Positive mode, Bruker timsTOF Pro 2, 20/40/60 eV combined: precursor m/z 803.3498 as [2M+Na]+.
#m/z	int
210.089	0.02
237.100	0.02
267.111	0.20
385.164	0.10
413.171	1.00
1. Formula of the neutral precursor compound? C21H22N6O2
2. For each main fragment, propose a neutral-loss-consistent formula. 267.111 C14H16N2NaO2+
3. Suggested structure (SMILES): CC1(C(=O)NCc2nnnn2-c2ccccc2)CCCN1C(=O)c1ccccc1
